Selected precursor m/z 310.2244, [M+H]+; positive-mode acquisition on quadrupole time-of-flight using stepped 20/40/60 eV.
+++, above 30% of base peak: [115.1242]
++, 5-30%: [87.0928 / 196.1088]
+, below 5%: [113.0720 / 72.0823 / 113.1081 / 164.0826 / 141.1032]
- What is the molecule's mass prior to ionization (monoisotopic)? 309.2165
- Calculated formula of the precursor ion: C15H28N5O2+
- Give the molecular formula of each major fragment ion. 196.1088 C9H14N3O2+, 115.1242 C6H15N2+, 113.0720 C5H9N2O+, 87.0928 C4H11N2+
- m/z 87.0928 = C4H11N2+
- Precursor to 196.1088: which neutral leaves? C6H14N2
- Which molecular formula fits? C15H27N5O2
- RDB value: 5
- Substructure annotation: methoxy, tertiary amine, urea, pyrazole
- Annotation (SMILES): COCCn1nc(C)c(NC(=O)N2CCCN(C)CC2)c1C
